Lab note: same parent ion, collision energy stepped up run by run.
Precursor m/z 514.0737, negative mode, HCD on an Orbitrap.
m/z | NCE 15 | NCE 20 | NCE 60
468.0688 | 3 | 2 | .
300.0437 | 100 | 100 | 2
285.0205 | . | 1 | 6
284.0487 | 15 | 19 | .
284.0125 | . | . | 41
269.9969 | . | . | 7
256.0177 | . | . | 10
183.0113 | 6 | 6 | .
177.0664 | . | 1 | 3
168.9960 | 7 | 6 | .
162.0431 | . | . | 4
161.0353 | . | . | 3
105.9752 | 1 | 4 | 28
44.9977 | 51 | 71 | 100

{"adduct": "[M+HCOO]-", "formula": "C22H19N3O5S2", "smiles": "COc1cc2ncn(-c3cc(OCc4ccccc4S(C)(=O)=O)c(C#N)s3)c2cc1OC"}
